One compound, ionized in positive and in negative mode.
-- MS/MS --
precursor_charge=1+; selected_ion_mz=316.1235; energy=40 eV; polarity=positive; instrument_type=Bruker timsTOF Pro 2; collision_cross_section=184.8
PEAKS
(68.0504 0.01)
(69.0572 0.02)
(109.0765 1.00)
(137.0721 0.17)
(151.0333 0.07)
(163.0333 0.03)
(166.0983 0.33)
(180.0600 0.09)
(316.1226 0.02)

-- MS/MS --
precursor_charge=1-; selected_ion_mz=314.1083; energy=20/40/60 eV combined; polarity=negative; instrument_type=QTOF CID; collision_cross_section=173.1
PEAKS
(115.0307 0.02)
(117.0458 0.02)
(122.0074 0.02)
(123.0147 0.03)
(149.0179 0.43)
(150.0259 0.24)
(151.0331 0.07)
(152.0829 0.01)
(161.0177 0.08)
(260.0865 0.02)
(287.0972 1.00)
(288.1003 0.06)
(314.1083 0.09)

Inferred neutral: 315.1162 from 316.1235 as [M+H]+; 315.1156 from 314.1083 as [M-H]-
{"formula": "C15H17N5OS", "fragments": "from the [M-H]- precursor, 287.0972 C14H15N4OS-, 161.0177 C8H5N2S-, 150.0259 C7H6N2S-, 149.0179 C7H5N2S-", "name": "2-amino-6-[2-(3,5-dimethyl-1H-pyrazol-4-yl)acetyl]-4H,5H,6H,7H-thieno[2,3-c]pyridine-3-carbonitrile", "smiles": "Cc1n[nH]c(C)c1CC(=O)N1CCc2c(sc(N)c2C#N)C1"}
